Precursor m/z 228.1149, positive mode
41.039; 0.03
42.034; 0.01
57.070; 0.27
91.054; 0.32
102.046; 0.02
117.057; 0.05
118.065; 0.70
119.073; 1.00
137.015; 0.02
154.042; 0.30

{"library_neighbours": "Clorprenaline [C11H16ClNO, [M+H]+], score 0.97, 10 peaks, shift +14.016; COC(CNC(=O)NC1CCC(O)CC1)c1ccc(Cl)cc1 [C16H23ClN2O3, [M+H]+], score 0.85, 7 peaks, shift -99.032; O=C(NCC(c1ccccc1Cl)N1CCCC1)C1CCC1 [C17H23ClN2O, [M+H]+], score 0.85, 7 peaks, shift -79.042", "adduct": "[M+H]+", "candidate_formulas": "C12H18ClNO (-0.3 ppm), C11H18NO2P (+0.5 ppm), C7H15F2N3O3 (-2.3 ppm), C10H14FN3O2 (+2.7 ppm), C8H19FNO3P (-4.6 ppm)", "formula": "C12H18ClNO", "fragments": "154.042 C8H9ClN+; 119.073 C8H9N+; 118.065 C8H8N+; 117.057 C8H7N+; 91.054 C7H7+; 57.070 C4H9+", "smiles": "CC(C)(C)NCC(O)c1ccccc1Cl", "name": "2-(tert-butylamino)-1-(2-chlorophenyl)ethanol", "instrument": "Orbitrap ID-X", "collision_energy": "NCE 60%"}
